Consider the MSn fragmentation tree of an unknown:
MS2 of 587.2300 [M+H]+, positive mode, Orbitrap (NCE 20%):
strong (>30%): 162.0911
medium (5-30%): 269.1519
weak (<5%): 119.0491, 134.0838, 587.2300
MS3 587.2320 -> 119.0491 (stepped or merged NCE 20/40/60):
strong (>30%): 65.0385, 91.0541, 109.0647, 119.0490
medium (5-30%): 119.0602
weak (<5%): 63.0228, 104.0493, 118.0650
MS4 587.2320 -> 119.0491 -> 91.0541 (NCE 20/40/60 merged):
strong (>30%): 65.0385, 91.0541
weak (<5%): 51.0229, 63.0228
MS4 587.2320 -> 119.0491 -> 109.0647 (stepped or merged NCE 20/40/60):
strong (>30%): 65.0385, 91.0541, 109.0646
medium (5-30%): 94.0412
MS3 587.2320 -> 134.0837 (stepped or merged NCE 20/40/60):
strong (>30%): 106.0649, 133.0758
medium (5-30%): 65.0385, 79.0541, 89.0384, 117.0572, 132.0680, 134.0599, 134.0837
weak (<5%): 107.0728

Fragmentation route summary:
C32H35N4O5S+ -(C24H28N4O4S)-> C8H7O+ -(CO)-> C7H7+
C32H35N4O5S+ -(C24H25N2O5S)-> C8H10N2+
FORMULA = C32H34N4O5S
SMILES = COc1ccc(-c2cccc(C(=O)N(C)C)c2)cc1S(=O)(=O)Nc1cccc(NCCNC(=O)c2cccc(C)c2)c1
NAME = Orexin 2 Receptor Agonist
